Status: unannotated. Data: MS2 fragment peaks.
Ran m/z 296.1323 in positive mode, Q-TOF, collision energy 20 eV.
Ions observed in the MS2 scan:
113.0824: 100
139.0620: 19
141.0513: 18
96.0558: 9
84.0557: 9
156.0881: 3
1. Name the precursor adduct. [M+H]+
2. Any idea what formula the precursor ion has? C13H16F2N5O+
3. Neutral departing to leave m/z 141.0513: C5H9N5O
4. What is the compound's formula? C13H15F2N5O
5. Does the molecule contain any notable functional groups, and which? urea, benzene ring, aryl fluoride
6. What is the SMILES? CC(NC(=O)NCc1ncnn1C)c1ccc(F)cc1F
